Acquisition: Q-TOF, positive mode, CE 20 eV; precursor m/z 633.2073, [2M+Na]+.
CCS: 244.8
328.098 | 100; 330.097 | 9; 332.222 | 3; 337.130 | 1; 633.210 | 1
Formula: C16H19NO3S
Fragments: 328.098 C16H19NNaO3S+
